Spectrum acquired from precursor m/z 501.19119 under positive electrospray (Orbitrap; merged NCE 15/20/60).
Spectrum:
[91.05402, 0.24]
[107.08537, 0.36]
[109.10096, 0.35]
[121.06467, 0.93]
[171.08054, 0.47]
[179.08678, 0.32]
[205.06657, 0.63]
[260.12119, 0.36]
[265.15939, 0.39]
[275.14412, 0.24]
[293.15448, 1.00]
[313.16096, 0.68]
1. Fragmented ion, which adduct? [M+H]+
2. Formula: C25H31F3O5S
3. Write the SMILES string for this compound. CCC(=O)OC1(C(=O)SCF)C(C)CC2C3CC(F)C4=CC(=O)C=CC4(C)C3(F)C(O)CC21C
4. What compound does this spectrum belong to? Fluticasone propionate
